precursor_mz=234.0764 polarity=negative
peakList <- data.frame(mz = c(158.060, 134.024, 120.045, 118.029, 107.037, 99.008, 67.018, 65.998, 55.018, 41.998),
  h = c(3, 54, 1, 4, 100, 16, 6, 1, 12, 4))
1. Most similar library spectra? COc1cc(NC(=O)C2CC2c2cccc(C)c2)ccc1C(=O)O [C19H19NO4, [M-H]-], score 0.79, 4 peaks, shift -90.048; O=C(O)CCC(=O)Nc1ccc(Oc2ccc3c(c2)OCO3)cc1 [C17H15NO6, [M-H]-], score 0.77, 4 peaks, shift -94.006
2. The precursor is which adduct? [M-H]-
3. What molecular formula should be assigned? C12H13NO4
4. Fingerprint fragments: 41.998 = cyanate
5. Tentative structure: c1(OC)ccccc1N1CC(C(=O)O)CC1=O
6. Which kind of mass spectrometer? Orbitrap ID-X
7. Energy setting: NCE 60
